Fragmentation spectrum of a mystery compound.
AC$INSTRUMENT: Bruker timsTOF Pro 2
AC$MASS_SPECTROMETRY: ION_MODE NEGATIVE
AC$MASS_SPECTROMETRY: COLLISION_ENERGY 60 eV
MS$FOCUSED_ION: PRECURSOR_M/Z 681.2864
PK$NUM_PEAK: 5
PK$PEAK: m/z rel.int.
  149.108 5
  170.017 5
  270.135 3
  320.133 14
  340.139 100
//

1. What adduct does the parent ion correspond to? [2M-H]-
2. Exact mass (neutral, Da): 341.1463
3. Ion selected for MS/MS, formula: C30H35F6N10O2-
4. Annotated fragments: 340.139 C15H17F3N5O-, 320.133 C15H16F2N5O-, 149.108 C9H13N2-
5. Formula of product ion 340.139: C15H17F3N5O-
6. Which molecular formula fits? C15H18F3N5O
7. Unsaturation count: 8
8. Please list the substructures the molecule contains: amide, pyrazole, trifluoromethyl
9. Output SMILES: O=C(Nc1ccn(CC(F)(F)F)n1)c1cc(C2CCCCC2)n[nH]1
